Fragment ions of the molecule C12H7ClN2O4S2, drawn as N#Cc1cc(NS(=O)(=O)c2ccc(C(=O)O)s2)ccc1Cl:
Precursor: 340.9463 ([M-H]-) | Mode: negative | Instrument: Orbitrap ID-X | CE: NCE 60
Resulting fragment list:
56.980 27
70.996 18
82.996 43 C4H3S-
96.999 100
98.991 30 C4H3OS-
126.985 18 C5H3O2S-
135.995 37 C7H3ClN-
148.991 16 C7H2ClN2-
149.998 70 C7H3ClN2-
151.006 98 C7H4ClN2-
170.006 16
175.006 16
199.006 16
201.022 21
205.983 27
232.994 16
